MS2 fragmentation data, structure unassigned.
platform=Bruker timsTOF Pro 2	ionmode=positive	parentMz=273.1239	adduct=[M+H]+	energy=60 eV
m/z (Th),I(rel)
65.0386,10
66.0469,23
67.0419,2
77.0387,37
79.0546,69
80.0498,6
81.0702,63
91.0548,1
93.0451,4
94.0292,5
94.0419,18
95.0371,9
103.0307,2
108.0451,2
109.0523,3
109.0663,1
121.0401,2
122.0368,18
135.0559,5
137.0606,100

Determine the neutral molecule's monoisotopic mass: 272.1161. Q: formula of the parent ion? C15H17N2O3+. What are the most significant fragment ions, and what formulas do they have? 137.0606 C8H9O2+, 81.0702 C6H9+, 79.0546 C6H7+, 77.0387 C6H5+, 66.0469 C5H6+. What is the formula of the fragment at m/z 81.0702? C6H9+. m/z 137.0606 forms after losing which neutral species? C7H8N2O. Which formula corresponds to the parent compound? C15H16N2O3. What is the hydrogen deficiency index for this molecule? 9. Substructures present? amide; pyridine; furan. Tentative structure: CCc1oc(C(=O)N2CCOc3ncccc32)cc1C. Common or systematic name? 1-(5-ethyl-4-methylfuran-2-carbonyl)-1H,2H,3H-pyrido[2,3-b][1,4]oxazine.
